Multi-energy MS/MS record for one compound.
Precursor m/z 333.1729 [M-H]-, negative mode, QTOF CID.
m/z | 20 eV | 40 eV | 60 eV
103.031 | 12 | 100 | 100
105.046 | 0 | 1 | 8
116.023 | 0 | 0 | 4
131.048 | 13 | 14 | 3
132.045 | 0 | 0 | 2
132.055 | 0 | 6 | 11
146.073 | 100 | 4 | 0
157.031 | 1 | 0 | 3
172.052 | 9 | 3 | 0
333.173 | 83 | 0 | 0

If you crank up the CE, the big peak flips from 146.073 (C8H8N3-) to 103.031 (C6H3N2-).
{"formula": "C20H22N4O", "smiles": "CN(CC(=O)NCC1(c2ccccc2)CCC1)c1ccc(C#N)cn1", "name": "2-[(5-cyanopyridin-2-yl)(methyl)amino]-N-[(1-phenylcyclobutyl)methyl]acetamide"}
